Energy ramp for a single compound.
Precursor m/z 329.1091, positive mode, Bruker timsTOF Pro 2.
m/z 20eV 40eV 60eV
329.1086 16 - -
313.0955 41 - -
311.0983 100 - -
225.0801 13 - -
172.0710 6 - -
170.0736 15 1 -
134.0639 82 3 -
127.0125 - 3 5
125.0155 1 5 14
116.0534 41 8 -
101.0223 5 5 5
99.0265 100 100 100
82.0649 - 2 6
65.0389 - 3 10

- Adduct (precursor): [M+H]+
- Top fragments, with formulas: 311.0983 C15H20ClN2OS+, 225.0801 C11H14ClN2O+, 170.0736 C9H13ClN+, 134.0639 C5H12NOS+, 125.0155 C7H6Cl+, 116.0534 C5H10NS+, 99.0265 C5H7S+
- Assigned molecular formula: C15H21ClN2O2S
- Suggested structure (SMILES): O=C(NCCCc1ccc(Cl)cc1)NCC1(O)CCSC1
